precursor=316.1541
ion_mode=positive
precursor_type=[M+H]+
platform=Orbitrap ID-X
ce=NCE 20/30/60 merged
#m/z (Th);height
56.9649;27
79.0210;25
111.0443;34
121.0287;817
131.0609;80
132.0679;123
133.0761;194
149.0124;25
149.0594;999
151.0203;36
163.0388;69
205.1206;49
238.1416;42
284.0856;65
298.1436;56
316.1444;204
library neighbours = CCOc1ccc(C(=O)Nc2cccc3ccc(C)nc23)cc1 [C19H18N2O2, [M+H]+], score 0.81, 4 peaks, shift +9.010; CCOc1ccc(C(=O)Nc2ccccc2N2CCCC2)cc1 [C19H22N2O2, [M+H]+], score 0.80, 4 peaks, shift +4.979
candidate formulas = C18H21NO4 (-0.7 ppm), C10H23ClFN5O3 (-1.7 ppm), C12H22N5O3P (+2.5 ppm), C13H24F3NO2S (-3.7 ppm), C19H17N5 (-5.0 ppm); 20 CHNOPSFCl formulas within 5 ppm
formula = C18H21NO4
fragments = 298.1436 C18H20NO3+, 163.0388 C9H7O3+, 149.0594 C9H9O2+, 121.0287 C7H5O2+, 111.0443 C6H7O2+
neutral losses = H2O (water) to 298.1436
smiles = C(=O)(NCC(O)(c1ccco1)C1CC1)c1ccc(OCC)cc1
